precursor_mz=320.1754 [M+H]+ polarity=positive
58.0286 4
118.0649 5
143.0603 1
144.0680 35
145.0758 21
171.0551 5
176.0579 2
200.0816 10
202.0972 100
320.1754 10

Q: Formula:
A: C20H21N3O
Q: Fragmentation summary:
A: 202.0972 C11H12N3O+, 200.0816 C11H10N3O+, 171.0551 C10H7N2O+, 145.0758 C9H9N2+, 144.0680 C9H8N2+, 118.0649 C8H8N+, 58.0286 C2H4NO+
Q: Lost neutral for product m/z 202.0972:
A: C9H10
Q: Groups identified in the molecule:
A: amide, benzene ring, imidazole
Q: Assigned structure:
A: Cc1ccc(C(C)N(C)C(=O)c2ccc(-n3ccnc3)cc2)cc1
Q: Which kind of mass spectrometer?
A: Orbitrap ID-X
Q: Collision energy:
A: NCE 45%
